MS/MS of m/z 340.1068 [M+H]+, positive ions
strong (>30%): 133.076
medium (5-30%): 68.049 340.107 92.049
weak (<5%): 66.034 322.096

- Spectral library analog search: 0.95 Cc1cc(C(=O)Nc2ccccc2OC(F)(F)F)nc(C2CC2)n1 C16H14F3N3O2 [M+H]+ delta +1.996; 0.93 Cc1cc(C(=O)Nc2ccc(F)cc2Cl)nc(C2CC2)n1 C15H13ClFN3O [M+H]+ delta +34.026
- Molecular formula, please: C16H13F4N3O
- Identity: 2-Cyclopropyl-N-[2-fluoro-3-(trifluoromethyl)phenyl]-6-methylpyrimidine-4-carboxamide
- Annotation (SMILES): Cc1cc(C(=O)Nc2cccc(C(F)(F)F)c2F)nc(C2CC2)n1
- MS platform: Orbitrap ID-X
- Collision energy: NCE 45%
